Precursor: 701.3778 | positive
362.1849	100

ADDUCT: [2M+Na]+
FORMULA: C20H25N3O2
PRECURSOR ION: C40H50N6NaO4+
INSTRUMENT: Bruker timsTOF Pro 2
COLLISION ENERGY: 20 eV
CCS: 268.8
